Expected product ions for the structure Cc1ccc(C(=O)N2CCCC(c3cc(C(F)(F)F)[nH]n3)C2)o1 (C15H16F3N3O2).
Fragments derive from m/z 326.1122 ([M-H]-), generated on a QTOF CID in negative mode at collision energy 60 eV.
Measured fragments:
#1 218.0914 / 42%
#2 216.0752 / 14%
#3 187.0479 / 15%
#4 174.0406 / 14%
#5 161.0331 / 100%
#6 150.0726 / 18%
#7 149.0332 / 31%
#8 148.0257 / 70%
#9 129.0269 / 17%
#10 121.0454 / 10%
#11 100.0132 / 11%
#12 81.0148 / 13%
CCS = 175.0
